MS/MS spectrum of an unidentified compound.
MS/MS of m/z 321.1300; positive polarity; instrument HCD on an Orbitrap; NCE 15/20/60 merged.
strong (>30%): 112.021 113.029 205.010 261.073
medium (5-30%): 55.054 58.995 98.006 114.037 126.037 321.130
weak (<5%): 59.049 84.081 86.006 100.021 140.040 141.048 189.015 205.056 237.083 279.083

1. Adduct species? [M+H]+
2. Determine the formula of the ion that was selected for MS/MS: C13H25N2O3S2+
3. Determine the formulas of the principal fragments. 261.073 C10H17N2O2S2+, 205.010 C6H9N2O2S2+, 113.029 C5H7NS+
4. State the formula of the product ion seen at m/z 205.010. C6H9N2O2S2+
5. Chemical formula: C13H24N2O3S2
6. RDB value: 3
7. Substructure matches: sulfonamide; thiazole
8. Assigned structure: CC(C)OC(C)(C)CS(=O)(=O)NCC(C)c1nccs1
